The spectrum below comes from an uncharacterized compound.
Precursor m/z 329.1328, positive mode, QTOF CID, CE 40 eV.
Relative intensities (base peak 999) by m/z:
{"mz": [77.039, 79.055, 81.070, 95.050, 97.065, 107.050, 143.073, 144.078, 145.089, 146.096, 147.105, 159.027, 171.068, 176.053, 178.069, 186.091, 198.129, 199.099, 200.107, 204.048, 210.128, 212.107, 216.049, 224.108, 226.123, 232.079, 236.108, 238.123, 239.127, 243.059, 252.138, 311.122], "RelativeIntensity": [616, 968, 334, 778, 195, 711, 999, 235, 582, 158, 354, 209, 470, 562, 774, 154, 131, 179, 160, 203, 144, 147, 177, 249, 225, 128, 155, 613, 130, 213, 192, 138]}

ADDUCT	[M+H]+
NEUTRAL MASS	328.1245
PRECURSOR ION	C18H21N2O2S+
DIAGNOSTIC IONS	77.039 = phenyl
FORMULA	C18H20N2O2S
NAME	N-{6H,7H,8H,9H-naphtho[1,2-d][1,3]thiazol-2-yl}-5-oxaspiro[2.4]heptane-1-carboxamide
SMILES	O=C(Nc1nc2c3c(ccc2s1)CCCC3)C1CC12CCOC2
